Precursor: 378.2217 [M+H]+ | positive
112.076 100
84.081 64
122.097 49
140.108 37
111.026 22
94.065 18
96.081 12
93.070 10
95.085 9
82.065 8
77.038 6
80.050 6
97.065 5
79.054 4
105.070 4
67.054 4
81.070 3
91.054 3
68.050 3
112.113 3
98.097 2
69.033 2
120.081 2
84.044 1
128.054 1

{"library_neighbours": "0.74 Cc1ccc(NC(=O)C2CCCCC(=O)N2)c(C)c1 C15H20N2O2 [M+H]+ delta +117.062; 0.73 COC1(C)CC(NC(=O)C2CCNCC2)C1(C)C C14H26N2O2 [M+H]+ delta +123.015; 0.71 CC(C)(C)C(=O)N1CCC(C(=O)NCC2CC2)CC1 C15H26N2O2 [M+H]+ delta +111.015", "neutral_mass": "377.2137", "candidate_formulas": "C20H31N3O2S (+1.9 ppm), C15H32ClN7S (+4.2 ppm), C17H29F2N3O4 (+4.8 ppm), C22H32ClNO2 (+6.0 ppm), C19H30F3NO3 (-8.9 ppm); 43 CHNOPSFCl formulas within 10 ppm", "formula": "C20H31N3O2S", "fragments": "140.108 C8H14NO+, 122.097 C8H12N+, 112.076 C6H10NO+, 111.026 C6H7S+, 96.081 C6H10N+, 94.065 C6H8N+, 93.070 C7H9+, 84.081 C5H10N+", "rdbe": "7", "groups": "amide, secondary amine, piperidine, thiophene", "smiles": "O=C(NCCc1cccs1)C1CCN(C(=O)CCC2CCNCC2)CC1", "instrument": "Bruker timsTOF Pro 2", "collision_energy": "60 eV", "ccs": "186.9"}
